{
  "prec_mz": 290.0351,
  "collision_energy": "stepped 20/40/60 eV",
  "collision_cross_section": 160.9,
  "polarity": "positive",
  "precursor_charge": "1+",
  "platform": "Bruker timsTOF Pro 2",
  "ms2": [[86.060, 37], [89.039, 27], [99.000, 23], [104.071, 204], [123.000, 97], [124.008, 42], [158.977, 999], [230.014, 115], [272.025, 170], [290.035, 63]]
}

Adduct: [M+H]+
Neutral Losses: H2O (water) to 272.025; C2H4O2 (acetic acid) to 230.014
Formula: C12H13Cl2NO3
Rdbe: 6
Smiles: CN(CCC(=O)O)C(=O)Cc1ccc(Cl)cc1Cl
